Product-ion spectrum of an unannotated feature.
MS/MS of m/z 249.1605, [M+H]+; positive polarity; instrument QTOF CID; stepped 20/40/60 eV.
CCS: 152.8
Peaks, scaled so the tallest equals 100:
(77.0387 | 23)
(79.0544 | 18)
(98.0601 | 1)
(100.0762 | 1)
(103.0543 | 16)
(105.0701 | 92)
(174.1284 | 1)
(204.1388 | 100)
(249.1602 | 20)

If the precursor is [M+H]+, then M = 249.1605 - 1.0073 = 248.1532 Da.
Of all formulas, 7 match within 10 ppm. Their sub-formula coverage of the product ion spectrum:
C7H20N8S +0.2 ppm, 7%
C14H20N2O2 +3.0 ppm, 100%
C7H17FN8O +9.2 ppm, 51%
Scoring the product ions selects C14H20N2O2 (mass error +3.0 ppm, RDBE 6).
Annotated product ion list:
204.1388 C13H18NO+, loss of formamide (or NH3 + CO) (CH3NO)
105.0701 C8H9+, loss of C6H12N2O2
103.0543 C8H7+, loss of C6H14N2O2
79.0544 C6H7+, loss of C8H14N2O2
77.0387 C6H5+, loss of C8H16N2O2; phenyl
Give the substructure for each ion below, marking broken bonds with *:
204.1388 *C1C(C)OCCN1CCc1ccccc1
105.0701 *CCc1ccccc1
103.0543 *CCc1ccccc1
79.0544 *c1ccccc1
Confirmed: CC1OCCN(CCc2ccccc2)C1C(N)=O (C14H20N2O2).
